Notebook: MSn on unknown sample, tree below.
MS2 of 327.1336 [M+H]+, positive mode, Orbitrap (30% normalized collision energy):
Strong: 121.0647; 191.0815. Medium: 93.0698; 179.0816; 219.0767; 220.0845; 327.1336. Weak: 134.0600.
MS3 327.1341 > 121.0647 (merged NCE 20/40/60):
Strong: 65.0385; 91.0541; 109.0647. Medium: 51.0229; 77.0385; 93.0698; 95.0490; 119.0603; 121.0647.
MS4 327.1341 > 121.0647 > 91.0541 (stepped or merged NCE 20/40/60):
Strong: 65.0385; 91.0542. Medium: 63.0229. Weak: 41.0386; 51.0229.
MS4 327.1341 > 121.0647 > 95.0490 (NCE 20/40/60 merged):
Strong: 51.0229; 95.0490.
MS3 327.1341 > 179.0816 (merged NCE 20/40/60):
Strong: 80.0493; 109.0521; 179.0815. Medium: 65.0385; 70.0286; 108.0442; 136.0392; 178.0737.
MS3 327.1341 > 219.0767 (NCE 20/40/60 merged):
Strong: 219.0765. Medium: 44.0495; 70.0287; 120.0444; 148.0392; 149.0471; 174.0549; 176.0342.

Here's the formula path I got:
C18H19N2O4+ -(C10H10N2O3)-> C8H9O+ -(CH2O)-> C7H7+
C18H19N2O4+ -(C10H10N2O3)-> C8H9O+ -(C2H2)-> C6H7O+
C18H19N2O4+ -(C9H8O2)-> C9H11N2O2+
C18H19N2O4+ -(C7H8O)-> C11H11N2O3+
Formula: C18H18N2O4
Smiles: c1(C)cccc(OCC(=O)Nc2ccc3c(c2)C(=O)NCCO3)c1
